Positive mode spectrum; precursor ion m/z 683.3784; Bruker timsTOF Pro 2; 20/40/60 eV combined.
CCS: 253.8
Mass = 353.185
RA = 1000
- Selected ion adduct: [2M+Na]+
- Proposed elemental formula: C19H26N2O3
- Assign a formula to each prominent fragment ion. 353.185 C19H26N2NaO3+
